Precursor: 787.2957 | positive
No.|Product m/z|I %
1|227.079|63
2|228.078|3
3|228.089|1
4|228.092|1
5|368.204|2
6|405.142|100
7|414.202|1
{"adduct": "[2M+Na]+", "formula": "C21H22N2O5", "precursor_ion": "C42H44N4NaO10+", "fragments": "405.142 C21H22N2NaO5+; 227.079 C11H12N2NaO2+", "smiles": "COc1ccc(C(CC(=O)O)NC(=O)c2ccc3c(c2)CCN3C(C)=O)cc1", "instrument": "Bruker timsTOF Pro 2", "collision_energy": "40 eV", "ccs": "286.3"}
